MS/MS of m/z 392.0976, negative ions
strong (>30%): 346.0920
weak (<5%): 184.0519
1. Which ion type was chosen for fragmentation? [M+HCOO]-
2. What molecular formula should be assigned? C16H12F3N5O
3. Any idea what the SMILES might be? [nH]1nccc1-c1cccc(NC(=O)c2cc(C(F)(F)F)nc(C)n2)c1
4. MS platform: Orbitrap ID-X
5. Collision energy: NCE 15%
